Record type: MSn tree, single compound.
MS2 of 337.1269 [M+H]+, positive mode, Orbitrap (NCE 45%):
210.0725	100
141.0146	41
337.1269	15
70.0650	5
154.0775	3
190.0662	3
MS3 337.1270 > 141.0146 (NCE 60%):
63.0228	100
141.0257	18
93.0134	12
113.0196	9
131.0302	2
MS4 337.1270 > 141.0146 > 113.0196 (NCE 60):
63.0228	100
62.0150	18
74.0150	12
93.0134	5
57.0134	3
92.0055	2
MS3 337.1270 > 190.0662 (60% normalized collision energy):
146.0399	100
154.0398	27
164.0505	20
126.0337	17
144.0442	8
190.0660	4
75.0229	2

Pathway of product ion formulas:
C16H16F3N4O+ -(C9H13FN4)-> C7H3F2O+ -(CO)-> C6H3F2+
C16H16F3N4O+ -(C5H7F2N3)-> C11H9FNO+
1. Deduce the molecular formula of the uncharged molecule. C16H15F3N4O
2. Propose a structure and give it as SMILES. Cc1ncnc(N2CCN(C(=O)c3c(F)cccc3F)CC2)c1F
